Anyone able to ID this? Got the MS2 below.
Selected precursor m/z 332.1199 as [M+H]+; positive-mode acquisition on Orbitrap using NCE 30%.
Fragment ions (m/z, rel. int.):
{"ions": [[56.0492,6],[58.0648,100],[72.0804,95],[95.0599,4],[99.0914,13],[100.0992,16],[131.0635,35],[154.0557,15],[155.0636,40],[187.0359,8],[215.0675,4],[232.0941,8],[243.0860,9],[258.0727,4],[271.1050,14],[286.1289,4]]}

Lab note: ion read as [M+H]+, so M = 332.1199 - 1.0073 = 331.1126 Da.
The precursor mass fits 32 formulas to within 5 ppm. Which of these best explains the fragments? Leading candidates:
C9H19F2N5O4S +0.1 ppm, 93%
C12H21N5O2S2 -3.2 ppm, 100%
C10H20F3N5S2 +4.2 ppm, 92%
The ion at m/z 286.1289 discriminates the candidates: C12H21N5O2S2 gives C12H22N4S2+, while C9H19F2N5O4S offers no subformula.
Scoring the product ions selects C12H21N5O2S2 (mass error -3.2 ppm, RDBE 5).
Fragment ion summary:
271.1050 C11H19N4S2+, loss of CH3NO2
155.0636 C7H11N2S+, loss of C5H11N3O2S
154.0557 C7H10N2S+, loss of C5H12N3O2S
131.0635 C5H11N2S+, loss of C7H11N3O2S
100.0992 C5H12N2+, loss of C7H10N3O2S2
99.0914 C5H11N2+, loss of C7H11N3O2S2
58.0648 C3H8N+, loss of C9H14N4O2S2; dimethyliminium
The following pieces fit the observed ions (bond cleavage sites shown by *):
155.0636 *Cc1csc(CN(C)C)n1
154.0557 *Cc1csc(CN(C)C)n1
131.0635 *C=C(NC)NCCS*
100.0992 *C=C(NC)NCC*
Ontology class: Azoles / Thiazoles
The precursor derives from Axid Ar (C12H21N5O2S2), SMILES CNC(=C[N+](=O)[O-])NCCSCc1csc(CN(C)C)n1.
Some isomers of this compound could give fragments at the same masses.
